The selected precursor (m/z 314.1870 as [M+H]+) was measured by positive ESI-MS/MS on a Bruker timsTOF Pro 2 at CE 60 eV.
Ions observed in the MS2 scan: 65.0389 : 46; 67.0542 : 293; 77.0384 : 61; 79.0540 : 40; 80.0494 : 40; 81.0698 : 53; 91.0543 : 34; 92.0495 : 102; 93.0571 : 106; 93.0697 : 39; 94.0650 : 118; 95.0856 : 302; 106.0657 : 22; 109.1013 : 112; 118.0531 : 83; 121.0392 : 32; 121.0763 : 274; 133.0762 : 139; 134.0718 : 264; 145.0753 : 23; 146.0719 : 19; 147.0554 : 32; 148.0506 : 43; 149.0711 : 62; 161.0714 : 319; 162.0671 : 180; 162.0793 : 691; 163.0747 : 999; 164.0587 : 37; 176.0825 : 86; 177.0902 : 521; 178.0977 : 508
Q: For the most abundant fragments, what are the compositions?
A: 178.0977 C9H12N3O+, 162.0793 C9H10N2O+, 161.0714 C9H9N2O+, 95.0856 C7H11+, 67.0542 C5H7+
Q: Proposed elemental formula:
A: C18H23N3O2
Q: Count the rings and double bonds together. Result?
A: 9
Q: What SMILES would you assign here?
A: Cn1c(=O)n(C)c2cc(NC(=O)CC3CC4CCC3C4)ccc21
